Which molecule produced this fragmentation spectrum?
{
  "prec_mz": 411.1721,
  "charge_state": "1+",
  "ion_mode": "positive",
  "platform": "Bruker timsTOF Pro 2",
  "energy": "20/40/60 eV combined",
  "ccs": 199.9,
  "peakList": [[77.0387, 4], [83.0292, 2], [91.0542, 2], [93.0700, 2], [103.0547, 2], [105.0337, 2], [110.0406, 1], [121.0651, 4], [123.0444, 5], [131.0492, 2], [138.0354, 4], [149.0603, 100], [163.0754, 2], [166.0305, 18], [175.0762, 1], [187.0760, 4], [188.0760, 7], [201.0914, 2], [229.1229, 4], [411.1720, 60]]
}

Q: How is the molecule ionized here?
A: [M+H]+
Q: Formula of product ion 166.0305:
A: C8H5FNO2+
Q: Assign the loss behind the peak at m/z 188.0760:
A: C12H15O4
Q: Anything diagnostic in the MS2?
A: 105.0337 = benzoyl; 91.0542 = benzyl/tropylium; 77.0387 = phenyl
Q: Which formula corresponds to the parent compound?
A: C23H23FN2O4
Q: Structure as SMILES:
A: NC(=O)c1ccc(F)c(C(=O)N2Cc3cc4c(cc3C3(CCCC3)C2)OCCO4)c1
